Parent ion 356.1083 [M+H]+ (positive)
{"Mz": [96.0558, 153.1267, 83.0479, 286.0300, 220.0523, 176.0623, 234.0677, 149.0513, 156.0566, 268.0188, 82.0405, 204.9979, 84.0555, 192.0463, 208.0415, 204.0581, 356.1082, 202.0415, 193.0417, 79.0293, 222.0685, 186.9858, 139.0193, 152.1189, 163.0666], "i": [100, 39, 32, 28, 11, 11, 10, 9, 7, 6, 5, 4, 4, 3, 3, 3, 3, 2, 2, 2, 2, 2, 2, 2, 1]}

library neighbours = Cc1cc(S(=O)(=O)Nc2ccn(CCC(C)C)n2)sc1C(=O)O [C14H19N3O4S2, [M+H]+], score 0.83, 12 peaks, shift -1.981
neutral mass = 355.1002
formula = C15H18FN3O4S
fragments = 286.0300 C10H9FN3O4S+, 268.0188 C10H7FN3O3S+, 96.0558 C4H6N3+
smiles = CC(C)CCn1ccc(NS(=O)(=O)c2ccc(C(=O)O)c(F)c2)n1
instrument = Bruker timsTOF Pro 2
collision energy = 40 eV
ccs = 185.1
